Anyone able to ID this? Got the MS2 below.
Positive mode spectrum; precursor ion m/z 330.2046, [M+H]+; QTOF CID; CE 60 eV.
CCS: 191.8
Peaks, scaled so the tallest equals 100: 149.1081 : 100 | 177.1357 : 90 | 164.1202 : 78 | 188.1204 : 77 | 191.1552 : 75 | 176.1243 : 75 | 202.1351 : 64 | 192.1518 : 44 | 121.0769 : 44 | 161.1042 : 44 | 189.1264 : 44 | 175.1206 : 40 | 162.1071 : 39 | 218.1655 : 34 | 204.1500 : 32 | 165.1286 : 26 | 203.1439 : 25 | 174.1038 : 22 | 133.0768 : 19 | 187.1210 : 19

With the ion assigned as [M+H]+, the free molecule has mass 330.2046 - 1.0073 = 329.1973.
Mass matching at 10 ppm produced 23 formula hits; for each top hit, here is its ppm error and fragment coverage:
C13H24FN7O2 -0.7 ppm, 84%
C14H28N5O2P -2.2 ppm, 80%
C16H23N7O +2.8 ppm, 83%
Coverage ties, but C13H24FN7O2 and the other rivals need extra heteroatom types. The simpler C16H23N7O is right (+2.8 ppm; RDBE 9).
The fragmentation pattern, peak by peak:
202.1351 C12H16N3+, loss of C4H8N4O
192.1518 C11H18N3+, loss of C5H6N4O
191.1552 C12H19N2+, loss of C4H5N5O
188.1204 C11H14N3+, loss of C5H10N4O
164.1202 C9H14N3+, loss of C7H10N4O
149.1081 C9H13N2+, loss of C7H11N5O
121.0769 C7H9N2+, loss of C9H15N5O
The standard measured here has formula C16H23N7O and structure CC(C)c1cc(N2CC(n3cc(C(N)=O)nn3)C2)nc(C(C)C)n1.
